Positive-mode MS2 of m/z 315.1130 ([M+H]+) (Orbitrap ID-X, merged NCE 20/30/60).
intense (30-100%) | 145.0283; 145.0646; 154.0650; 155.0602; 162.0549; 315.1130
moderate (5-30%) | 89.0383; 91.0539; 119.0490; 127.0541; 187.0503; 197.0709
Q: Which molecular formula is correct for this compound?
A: C20H14N2O2
Q: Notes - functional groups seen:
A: amide, benzene ring, furan
Q: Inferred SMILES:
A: O=C(NN=Cc1cccc2ccccc12)c1cc2ccccc2o1
Q: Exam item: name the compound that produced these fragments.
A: N'-(1-naphthylmethylene)-1-benzofuran-2-carbohydrazide
